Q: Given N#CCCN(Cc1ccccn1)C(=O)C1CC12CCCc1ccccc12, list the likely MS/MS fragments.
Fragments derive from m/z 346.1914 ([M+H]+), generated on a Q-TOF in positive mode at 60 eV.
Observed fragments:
92.050: I = 123
115.055: I = 127
117.070: I = 49
121.077: I = 78
127.055: I = 130
128.062: I = 446
129.070: I = 439
141.070: I = 120
142.078: I = 89
143.085: I = 49
144.057: I = 121
152.062: I = 254
157.065: I = 1000
165.070: I = 178
167.086: I = 168
